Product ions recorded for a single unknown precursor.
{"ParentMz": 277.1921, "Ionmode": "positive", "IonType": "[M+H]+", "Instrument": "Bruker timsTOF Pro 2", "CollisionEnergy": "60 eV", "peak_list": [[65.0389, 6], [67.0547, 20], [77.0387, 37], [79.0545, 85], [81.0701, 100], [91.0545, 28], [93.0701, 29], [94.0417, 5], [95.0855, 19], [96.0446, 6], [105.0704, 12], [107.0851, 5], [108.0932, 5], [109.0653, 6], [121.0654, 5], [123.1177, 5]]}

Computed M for [M+H]+: 277.1921 - 1.0073 = 276.1848
9 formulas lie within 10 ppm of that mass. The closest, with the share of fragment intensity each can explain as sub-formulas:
C9H24N8S +1.3 ppm, 75%
C16H24N2O2 +3.8 ppm, 100%
C11H22F2N6 -9.3 ppm, 75%
C9H21FN8O +9.4 ppm, 78%
The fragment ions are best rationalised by C16H24N2O2 (delta +3.8 ppm, RDBE 6).
Can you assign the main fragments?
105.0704 C8H9+, loss of C8H16N2O2
96.0446 C5H6NO+, loss of C11H19NO
95.0855 C7H11+, loss of C9H14N2O2
93.0701 C7H9+, loss of C9H16N2O2
91.0545 C7H7+, loss of C9H18N2O2
81.0701 C6H9+, loss of C10H16N2O2
79.0545 C6H7+, loss of C10H18N2O2
77.0387 C6H5+, loss of C10H20N2O2
67.0547 C5H7+, loss of C11H18N2O2
Proposed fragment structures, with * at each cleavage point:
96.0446 *Cc1cc(C)on1
Identified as CC(C)=CC1C(C(=O)N(C)Cc2cc(C)on2)C1(C)C (molecular formula C16H24N2O2).
Alternative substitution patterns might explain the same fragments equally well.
